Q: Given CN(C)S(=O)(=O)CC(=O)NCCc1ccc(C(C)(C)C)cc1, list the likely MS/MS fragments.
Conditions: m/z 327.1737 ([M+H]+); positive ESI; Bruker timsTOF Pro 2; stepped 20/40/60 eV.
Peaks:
mz 105.0706 intensity 55 (C8H9+); mz 131.0862 intensity 19 (C10H11+); mz 146.1096 intensity 15 (C11H14+); mz 161.1331 intensity 51 (C12H17+); mz 226.0533 intensity 14 (C10H12NO3S+); mz 271.1112 intensity 100 (C12H19N2O3S+); mz 282.1160 intensity 13 (C14H20NO3S+); mz 327.1739 intensity 22 (C16H27N2O3S+)
